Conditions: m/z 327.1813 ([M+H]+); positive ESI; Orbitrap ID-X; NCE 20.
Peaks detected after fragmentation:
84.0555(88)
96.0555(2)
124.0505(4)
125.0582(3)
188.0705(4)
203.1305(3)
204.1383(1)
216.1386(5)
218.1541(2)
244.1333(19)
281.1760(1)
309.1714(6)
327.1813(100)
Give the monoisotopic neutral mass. 326.1743
What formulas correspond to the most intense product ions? 309.1714 C18H21N4O+, 244.1333 C15H18NO2+, 84.0555 C3H6N3+
Peak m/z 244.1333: C15H18NO2+
Give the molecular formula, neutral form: C18H22N4O2
Total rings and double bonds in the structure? 10
State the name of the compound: N-(1H-imidazol-2-yl)-2-{[1-(3-methylbutyl)-1H-indol-4-yl]oxy}acetamide
Any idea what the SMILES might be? CC(C)CCn1ccc2c(OCC(=O)Nc3ncc[nH]3)cccc21
